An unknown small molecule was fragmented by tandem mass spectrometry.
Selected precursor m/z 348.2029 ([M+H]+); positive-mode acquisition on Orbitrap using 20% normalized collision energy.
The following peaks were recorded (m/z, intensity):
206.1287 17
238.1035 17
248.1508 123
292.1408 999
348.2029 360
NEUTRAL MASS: 347.1957
PRECURSOR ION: C17H26N5O3+
FRAGMENTS: 292.1408 C13H18N5O3+; 248.1508 C12H18N5O+
NEUTRAL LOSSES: C4H8 (butene) to 292.1408; C5H8O2 (a Boc group, as isobutene + CO2) to 248.1508
FORMULA: C17H25N5O3
RDBE: 8
GROUPS: lactam, carbamate, piperazine
NAME: tert-butyl 4-[6-(2-oxopyrrolidin-1-yl)pyrazin-2-yl]piperazine-1-carboxylate
SMILES: CC(C)(C)OC(=O)N1CCN(c2cncc(N3CCCC3=O)n2)CC1
